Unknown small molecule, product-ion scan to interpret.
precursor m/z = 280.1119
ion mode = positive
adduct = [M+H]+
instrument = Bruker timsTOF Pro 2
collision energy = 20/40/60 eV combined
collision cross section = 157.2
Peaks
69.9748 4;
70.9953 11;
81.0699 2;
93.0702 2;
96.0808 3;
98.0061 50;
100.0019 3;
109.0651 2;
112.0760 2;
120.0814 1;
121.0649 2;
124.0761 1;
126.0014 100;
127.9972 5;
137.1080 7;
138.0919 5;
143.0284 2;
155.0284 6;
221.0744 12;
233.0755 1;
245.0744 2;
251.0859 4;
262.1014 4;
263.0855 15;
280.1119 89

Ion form [M+H]+; neutral M computed as 280.1119 - 1.0073 = 279.1046.
Considering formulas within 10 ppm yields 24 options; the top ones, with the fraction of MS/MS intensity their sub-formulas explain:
C13H17N3O2S +1.7 ppm, 97%
C10H18FN3O3S -2.4 ppm, 99%
C11H22NO3PS -4.2 ppm, 88%
C8H18ClN7S +4.8 ppm, 89%
C10H15F2N3O4 +5.6 ppm, 48%
Result: C13H17N3O2S (+1.7 ppm, RDBE 7). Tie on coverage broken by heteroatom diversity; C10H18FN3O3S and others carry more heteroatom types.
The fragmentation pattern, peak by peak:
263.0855 C13H15N2O2S+, loss of ammonia (H3N)
221.0744 C11H13N2OS+, loss of C2H5NO
155.0284 C6H7N2OS+, loss of C7H11NO
138.0919 C8H12NO+, loss of C5H6N2OS
137.1080 C8H13N2+, loss of C5H5NO2S
126.0014 C5H4NOS+, loss of C8H14N2O
98.0061 C4H4NS+, loss of C9H14N2O2
Interpreted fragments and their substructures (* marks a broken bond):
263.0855 *C(=O)CCC1CN(C(=O)c2cc(C)sn2)CCC1*
221.0744 *CC1CN(C(=O)c2cc(C)sn2)CCC1*
138.0919 *CCC1NC(=O)CCC1C*
126.0014 *C(=O)c1cc(C)sn1
We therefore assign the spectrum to Cc1cc(C(=O)N2CCC3NC(=O)CCC3C2)ns1, a compound of formula C13H17N3O2S.
